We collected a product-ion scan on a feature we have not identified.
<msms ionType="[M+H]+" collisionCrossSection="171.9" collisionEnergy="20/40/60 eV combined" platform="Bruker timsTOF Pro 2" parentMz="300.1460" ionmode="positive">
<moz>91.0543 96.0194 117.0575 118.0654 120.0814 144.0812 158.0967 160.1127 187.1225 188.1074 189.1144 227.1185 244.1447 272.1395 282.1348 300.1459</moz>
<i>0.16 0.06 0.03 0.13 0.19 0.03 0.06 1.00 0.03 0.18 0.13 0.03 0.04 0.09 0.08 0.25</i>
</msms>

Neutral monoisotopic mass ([M+H]+): 300.1460 - 1.0073 = 299.1387 Da
For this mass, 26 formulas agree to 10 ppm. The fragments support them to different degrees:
C15H17N5O2 +1.7 ppm, 100%
C12H18FN5O3 -2.2 ppm, 96%
C13H22N3O3P -3.9 ppm, 91%
Result: C15H17N5O2 explains the most MS/MS signal at +1.7 ppm, RDBE 10.
Given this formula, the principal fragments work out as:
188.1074 C12H14NO+, loss of C3H4N4O
160.1127 C11H14N+, loss of C4H4N4O2
120.0814 C8H10N+, loss of C7H8N4O2
118.0654 C8H8N+, loss of C7H10N4O2
91.0543 C7H7+, loss of C8H11N5O2
The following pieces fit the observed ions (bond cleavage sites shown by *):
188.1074 *C1CCCN(c2ccc(C)cc2)C1=O
120.0814 *CN(*)c1ccc(C)cc1
118.0654 *CN(*)c1ccc(C)cc1
91.0543 *c1ccc(C)cc1
These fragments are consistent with N-[1-(4-methylphenyl)-2-oxopiperidin-3-yl]-1H-1,2,3-triazole-4-carboxamide, C15H17N5O2 (Cc1ccc(N2CCCC(NC(=O)c3c[nH]nn3)C2=O)cc1).
